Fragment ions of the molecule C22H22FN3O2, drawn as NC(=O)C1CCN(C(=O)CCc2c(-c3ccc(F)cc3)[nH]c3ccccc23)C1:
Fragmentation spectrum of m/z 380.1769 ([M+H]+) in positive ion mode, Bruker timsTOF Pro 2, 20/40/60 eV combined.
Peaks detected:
up to 5%: 70.0655 [C4H8N+] / 86.0602 [C4H8NO+] / 157.0981 [C7H13N2O2+] / 266.0984 [C17H13FNO+]
5 to 30%: 98.0605 [C5H8NO+] / 177.0701 [C14H9+] / 196.0688 / 197.0767 / 204.0812 [C15H10N+] / 222.0725 [C15H9FN+] / 223.0795 [C15H10FN+] / 380.1772 [C22H23FN3O2+]
over 30%: 115.0872 [C5H11N2O+] / 224.0877 [C15H11FN+]
CCS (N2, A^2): 181.2
